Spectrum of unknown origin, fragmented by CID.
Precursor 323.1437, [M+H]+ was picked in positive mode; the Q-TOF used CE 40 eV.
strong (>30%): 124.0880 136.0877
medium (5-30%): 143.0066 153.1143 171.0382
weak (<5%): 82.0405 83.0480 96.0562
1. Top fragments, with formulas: 153.1143 C7H13N4+; 136.0877 C7H10N3+; 124.0880 C6H10N3+
2. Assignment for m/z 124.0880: C6H10N3+
3. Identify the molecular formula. C16H20ClFN4
4. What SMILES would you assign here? CC(C)(NCc1nnc2n1CCCC2)c1cccc(Cl)c1F
